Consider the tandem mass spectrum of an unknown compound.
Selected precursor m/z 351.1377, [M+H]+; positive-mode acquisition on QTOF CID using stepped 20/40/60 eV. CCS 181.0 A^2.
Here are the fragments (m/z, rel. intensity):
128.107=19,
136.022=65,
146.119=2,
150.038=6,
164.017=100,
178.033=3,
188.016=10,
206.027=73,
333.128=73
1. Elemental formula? C17H22N2O4S
2. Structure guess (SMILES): CN(CC1(O)CCOCC1)C(=O)CC1Sc2ccccc2NC1=O
